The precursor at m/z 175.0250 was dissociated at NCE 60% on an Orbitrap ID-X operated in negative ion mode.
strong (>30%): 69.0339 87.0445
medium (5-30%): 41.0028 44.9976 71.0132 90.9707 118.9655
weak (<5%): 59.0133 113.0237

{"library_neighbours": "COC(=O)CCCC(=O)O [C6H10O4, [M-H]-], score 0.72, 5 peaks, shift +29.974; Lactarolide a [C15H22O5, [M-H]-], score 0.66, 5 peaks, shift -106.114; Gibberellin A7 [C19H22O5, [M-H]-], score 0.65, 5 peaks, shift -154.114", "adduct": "[M-H]-", "neutral_mass": "176.0321", "formula": "C6H8O6", "fragments": "113.0237 C5H5O3-, 87.0445 C4H7O2-, 71.0132 C3H3O2-, 69.0339 C4H5O-, 44.9976 CHO2-, 41.0028 C2HO-", "smiles": "O=C(O)CC(CC(=O)O)C(=O)O", "name": "Tricarballylic acid"}
